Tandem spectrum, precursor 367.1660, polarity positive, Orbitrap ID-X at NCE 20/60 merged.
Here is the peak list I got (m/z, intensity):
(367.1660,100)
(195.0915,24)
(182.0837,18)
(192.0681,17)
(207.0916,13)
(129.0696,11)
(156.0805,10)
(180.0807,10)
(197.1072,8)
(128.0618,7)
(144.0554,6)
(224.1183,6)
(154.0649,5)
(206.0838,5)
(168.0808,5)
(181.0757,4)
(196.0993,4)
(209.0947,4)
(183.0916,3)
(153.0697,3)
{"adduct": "[M+H]+", "fragments": "224.1183 C14H14N3+; 207.0916 C14H11N2+; 206.0838 C14H10N2+; 182.0837 C12H10N2+; 156.0805 C11H10N+; 154.0649 C11H8N+; 129.0696 C10H9+; 128.0618 C10H8+", "formula": "C22H18N6", "class": "Benzene and substituted derivatives / Benzonitriles", "groups": "aniline nitrogen; nitrile; benzene ring; pyrimidine", "name": "Rilpivirine", "smiles": "Cc1cc(C=CC#N)cc(C)c1Nc1ccnc(Nc2ccc(C#N)cc2)n1"}
